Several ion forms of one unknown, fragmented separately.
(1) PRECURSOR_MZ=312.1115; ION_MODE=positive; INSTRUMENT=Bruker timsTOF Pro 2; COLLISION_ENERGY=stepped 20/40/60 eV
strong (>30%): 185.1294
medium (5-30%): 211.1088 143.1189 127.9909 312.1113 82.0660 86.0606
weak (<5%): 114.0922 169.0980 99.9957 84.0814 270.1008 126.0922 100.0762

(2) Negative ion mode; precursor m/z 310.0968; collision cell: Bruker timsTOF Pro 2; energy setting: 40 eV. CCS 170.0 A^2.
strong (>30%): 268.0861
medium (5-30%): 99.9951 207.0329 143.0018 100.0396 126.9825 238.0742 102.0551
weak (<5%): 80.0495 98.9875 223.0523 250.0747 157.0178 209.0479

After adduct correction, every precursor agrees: 311.1042 from 312.1115 as [M+H]+; 311.1041 from 310.0968 as [M-H]-.
- MolecularFormula: C14H18ClN3O3
- Propose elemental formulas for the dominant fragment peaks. from the [M+H]+ precursor, 211.1088 C10H15N2O3+; 185.1294 C9H17N2O2+; 143.1189 C7H15N2O+; 127.9909 C5H3ClNO+; 82.0660 C5H8N+
- Give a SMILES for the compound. CC(=O)N1CCOC2CCN(C(=O)c3cc(Cl)c[nH]3)CC21
